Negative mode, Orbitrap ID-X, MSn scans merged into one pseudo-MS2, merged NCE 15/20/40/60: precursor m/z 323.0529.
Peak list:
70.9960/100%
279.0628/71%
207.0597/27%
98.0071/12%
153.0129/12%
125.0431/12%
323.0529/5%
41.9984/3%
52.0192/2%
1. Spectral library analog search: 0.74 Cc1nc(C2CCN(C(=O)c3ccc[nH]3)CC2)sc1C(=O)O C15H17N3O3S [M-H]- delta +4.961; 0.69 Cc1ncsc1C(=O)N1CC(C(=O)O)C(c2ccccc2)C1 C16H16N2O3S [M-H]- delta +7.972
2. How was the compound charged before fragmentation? [M-H]-
3. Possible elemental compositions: C14H16N2O3S2 (-0.2 ppm), C8H17N6O2PS2 (+3.0 ppm), C22H9FO2 (+4.7 ppm); 47 CHNOPSFCl formulas within 5 ppm
4. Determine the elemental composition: C14H16N2O3S2
5. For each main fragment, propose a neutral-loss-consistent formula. 279.0628 C13H15N2OS2-; 153.0129 C6H5N2OS-; 125.0431 C7H9S-; 98.0071 C4H4NS-
6. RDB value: 8
7. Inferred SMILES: CCc1sc(C(=O)NCc2nc(C)c(C(=O)O)s2)cc1C
